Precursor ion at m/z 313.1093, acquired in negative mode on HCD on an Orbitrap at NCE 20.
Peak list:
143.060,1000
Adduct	[M-H]-
Candidate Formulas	C15H19FO6 (0.0 ppm), C19H14N4O (-0.6 ppm), C11H24ClN2O4P (+1.1 ppm), C9H20FN4O5P (+3.3 ppm); 25 CHNOPSFCl formulas within 5 ppm
Formula	C19H14N4O
Precursor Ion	C19H13N4O-
Smiles	O=C(Nc1ccc2ncccc2c1)Nc1ccc2ncccc2c1
Name	1,3-Di-6-quinolylurea
